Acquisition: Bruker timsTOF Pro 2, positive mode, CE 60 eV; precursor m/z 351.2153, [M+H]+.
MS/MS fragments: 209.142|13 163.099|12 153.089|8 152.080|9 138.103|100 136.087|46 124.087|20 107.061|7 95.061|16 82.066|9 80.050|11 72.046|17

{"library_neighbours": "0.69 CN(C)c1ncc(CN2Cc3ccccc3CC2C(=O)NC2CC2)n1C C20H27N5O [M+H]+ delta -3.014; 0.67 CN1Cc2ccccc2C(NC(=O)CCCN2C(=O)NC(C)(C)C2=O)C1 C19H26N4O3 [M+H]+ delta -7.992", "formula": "C16H26N6O3", "fragments": "138.103 C7H12N3+, 136.087 C7H10N3+, 124.087 C6H10N3+", "name": "[(2R)-1-{2-[2-(dimethylamino)pyrimidin-4-yl]morpholin-4-yl}-1-oxopentan-2-yl]urea", "smiles": "CCCC(NC(N)=O)C(=O)N1CCOC(c2ccnc(N(C)C)n2)C1"}
